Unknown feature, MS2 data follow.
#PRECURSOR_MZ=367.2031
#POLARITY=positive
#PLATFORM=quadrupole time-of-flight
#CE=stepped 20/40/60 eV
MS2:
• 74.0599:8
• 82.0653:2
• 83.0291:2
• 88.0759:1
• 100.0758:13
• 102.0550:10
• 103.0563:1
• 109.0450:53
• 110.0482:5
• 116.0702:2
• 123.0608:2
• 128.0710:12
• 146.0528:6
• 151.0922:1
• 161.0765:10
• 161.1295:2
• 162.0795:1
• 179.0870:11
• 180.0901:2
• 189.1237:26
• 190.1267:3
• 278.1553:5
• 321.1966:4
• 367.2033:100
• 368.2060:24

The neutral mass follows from [M+H]+ as 367.2031 - 1.0073 = 366.1958 Da.
The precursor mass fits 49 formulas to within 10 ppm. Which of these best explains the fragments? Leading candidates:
C19H27FN2O4 +0.9 ppm, 79%
C13H28FN6O3P +3.7 ppm, 71%
C12H24F2N8O3 +5.1 ppm, 71%
Best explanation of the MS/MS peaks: C19H27FN2O4 (+0.9 ppm, RDBE 7).
Main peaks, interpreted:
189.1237 C8H17N2O3+, loss of C11H11FO
179.0870 C11H12FO+, loss of C8H16N2O3
128.0710 C6H10NO2+, loss of C13H18FNO2
109.0450 C7H6F+, loss of C12H22N2O4; fluorobenzyl
100.0758 C5H10NO+, loss of C14H18FNO3; methylene-morpholinium
Portions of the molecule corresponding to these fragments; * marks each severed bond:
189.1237 *N1CCOC(CN(C)CC(=O)O)C1
179.0870 *C(=O)CC(C)Cc1cccc(F)c1
109.0450 *Cc1cccc(F)c1
100.0758 *CC1CN(*)CCO1
Final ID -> O=C(CC(C)Cc1cccc(F)c1)N1CCOC(CN(C)CC(=O)O)C1 | C19H27FN2O4
